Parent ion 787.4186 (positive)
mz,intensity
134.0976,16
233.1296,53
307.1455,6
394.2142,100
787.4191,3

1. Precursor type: [2M+H]+
2. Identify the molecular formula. C23H27N3O3
3. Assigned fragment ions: 394.2142 C23H28N3O3+; 307.1455 C19H19N2O2+; 233.1296 C13H17N2O2+; 134.0976 C9H12N+
4. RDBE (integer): 12
5. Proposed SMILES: Cc1c(NCC(=O)N2c3ccccc3CC2C)cccc1C(=O)N1CCOCC1
6. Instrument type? Bruker timsTOF Pro 2
7. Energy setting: stepped 20/40/60 eV
8. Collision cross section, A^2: 287.0
